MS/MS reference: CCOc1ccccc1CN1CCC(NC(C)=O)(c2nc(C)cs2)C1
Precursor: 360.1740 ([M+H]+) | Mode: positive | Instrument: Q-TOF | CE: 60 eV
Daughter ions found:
'77.0400','11' C6H5+
'79.0555','6' C6H7+
'91.0553','100' C7H7+
'107.0501','23' C7H7O+
'107.0867','8' C8H11+
'115.0556','7' C9H7+
'135.0812','9' C9H11O+
